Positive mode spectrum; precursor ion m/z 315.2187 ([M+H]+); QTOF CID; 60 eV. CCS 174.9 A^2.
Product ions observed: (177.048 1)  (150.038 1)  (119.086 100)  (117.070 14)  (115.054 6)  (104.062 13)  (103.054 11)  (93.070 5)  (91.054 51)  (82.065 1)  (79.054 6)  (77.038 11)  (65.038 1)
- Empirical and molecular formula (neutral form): C18H26N4O
- Which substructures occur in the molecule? tertiary amine, benzene ring
- Canonical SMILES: Cc1ccc(CN2CCCN(Cc3noc(C)n3)CC2)c(C)c1
- Molecule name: 1-[(2,4-dimethylphenyl)methyl]-4-[(5-methyl-1,2,4-oxadiazol-3-yl)methyl]-1,4-diazepane
